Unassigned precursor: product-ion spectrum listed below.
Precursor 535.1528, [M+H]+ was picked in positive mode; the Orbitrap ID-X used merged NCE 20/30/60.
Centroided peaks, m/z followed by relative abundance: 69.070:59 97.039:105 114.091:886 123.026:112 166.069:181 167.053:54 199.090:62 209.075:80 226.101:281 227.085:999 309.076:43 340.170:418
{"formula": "C20H30N4O9S2", "smiles": "O=C(CCCCC1SCC2NC(=O)NC21)NCCCCCC(=O)ON1C(=O)CC(S(=O)(=O)O)C1=O", "name": "Sulfo-nhs-LC-biotin"}
